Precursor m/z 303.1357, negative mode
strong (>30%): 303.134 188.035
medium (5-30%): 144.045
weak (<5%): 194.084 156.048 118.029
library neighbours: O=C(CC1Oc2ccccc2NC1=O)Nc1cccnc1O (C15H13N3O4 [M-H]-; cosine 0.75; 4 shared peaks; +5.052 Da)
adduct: [M-H]-
formula: C16H20N2O4
fragments: 194.084 C10H12NO3-, 188.035 C10H6NO3-, 144.045 C9H6NO-, 118.029 C7H4NO-
smiles: CC1(C)CN(C(=O)CC2Oc3ccccc3NC2=O)CC1O
instrument: Bruker timsTOF Pro 2
collision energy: 20 eV
